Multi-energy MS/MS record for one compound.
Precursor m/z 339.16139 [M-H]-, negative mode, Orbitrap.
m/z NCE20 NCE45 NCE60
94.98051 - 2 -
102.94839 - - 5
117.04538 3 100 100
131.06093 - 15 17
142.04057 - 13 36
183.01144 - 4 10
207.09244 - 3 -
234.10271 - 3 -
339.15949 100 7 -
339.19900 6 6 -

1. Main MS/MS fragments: 142.04057 C8H4N3-; 131.06093 C8H7N2-
2. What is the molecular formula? C22H20N4
3. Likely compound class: Organoheterocyclic compounds > Diazanaphthalenes > Benzodiazines
4. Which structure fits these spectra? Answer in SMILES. N(Cc1ccccc1)c1nc(NCc2ccccc2)c2ccccc2n1
5. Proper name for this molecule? DBeQ
